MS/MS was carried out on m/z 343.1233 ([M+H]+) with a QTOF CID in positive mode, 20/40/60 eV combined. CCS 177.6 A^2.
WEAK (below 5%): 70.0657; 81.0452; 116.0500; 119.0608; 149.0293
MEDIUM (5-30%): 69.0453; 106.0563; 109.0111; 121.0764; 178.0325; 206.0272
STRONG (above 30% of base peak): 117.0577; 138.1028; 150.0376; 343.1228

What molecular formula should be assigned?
C17H18N4O2S
functional_groups:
amide; lactam; thioether; benzene ring; pyrrolidine; imidazole
In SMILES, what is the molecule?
O=C1CSc2ccccc2N1CC(=O)N1CCCC1c1ncc[nH]1
